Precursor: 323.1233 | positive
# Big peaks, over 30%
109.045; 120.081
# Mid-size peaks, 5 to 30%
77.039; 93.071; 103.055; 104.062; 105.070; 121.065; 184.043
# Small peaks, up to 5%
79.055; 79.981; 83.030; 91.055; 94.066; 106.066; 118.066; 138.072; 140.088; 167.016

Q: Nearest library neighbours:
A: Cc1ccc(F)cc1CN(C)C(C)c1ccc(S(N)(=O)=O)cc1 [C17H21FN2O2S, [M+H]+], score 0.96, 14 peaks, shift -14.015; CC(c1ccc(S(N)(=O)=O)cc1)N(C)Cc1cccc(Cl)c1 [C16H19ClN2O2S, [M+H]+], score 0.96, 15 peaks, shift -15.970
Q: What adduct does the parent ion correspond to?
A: [M+H]+
Q: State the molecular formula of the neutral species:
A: C16H19FN2O2S
Q: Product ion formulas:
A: 184.043 C8H10NO2S+, 120.081 C8H10N+, 109.045 C7H6F+, 105.070 C8H9+, 104.062 C8H8+
Q: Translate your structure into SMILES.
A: CC(c1ccc(S(N)(=O)=O)cc1)N(C)Cc1ccccc1F
Q: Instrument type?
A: Bruker timsTOF Pro 2
Q: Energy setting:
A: 40 eV
Q: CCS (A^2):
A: 177.1
